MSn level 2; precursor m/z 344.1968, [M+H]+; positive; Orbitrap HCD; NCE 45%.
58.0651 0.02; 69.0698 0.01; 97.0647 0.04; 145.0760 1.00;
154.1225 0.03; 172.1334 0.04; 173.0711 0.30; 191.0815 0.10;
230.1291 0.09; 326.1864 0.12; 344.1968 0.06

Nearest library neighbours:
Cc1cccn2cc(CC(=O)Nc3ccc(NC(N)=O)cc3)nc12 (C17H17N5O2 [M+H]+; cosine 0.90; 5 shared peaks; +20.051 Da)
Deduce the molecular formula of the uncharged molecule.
C19H25N3O3
Can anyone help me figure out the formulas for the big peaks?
326.1864 C19H24N3O2+; 230.1291 C13H16N3O+; 173.0711 C10H9N2O+; 172.1334 C9H18NO2+; 145.0760 C9H9N2+; 97.0647 C6H9O+
What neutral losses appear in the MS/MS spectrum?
H2O (water) to 326.1864
Moieties:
amide; pyridine; morpholine; imidazole
Give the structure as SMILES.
Cc1cccn2cc(CC(=O)N3CC(C)OC4(CCOCC4)C3)nc12
